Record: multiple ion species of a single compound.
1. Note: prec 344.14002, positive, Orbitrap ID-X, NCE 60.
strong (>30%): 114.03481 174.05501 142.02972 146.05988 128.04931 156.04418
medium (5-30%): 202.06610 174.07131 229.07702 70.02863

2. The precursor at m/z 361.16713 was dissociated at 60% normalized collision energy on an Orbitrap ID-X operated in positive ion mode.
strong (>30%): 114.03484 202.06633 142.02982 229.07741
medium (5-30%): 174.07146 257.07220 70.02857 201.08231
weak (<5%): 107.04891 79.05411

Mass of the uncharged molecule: 343.1327 from 344.14002 as [M+H]+, 343.1333 from 361.16713 as [M+NH4]+.
{"formula": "C18H18FN3O3", "fragments": "from the [M+H]+ precursor, 229.07702 C13H10FN2O+; 174.05501 C10H8NO2+; 156.04418 C10H6NO+; 146.05988 C9H8NO+; 128.04931 C9H6N+", "smiles": "Cc1ccc(NC(=O)c2ccc(F)cn2)cc1C(=O)N1CCOCC1"}
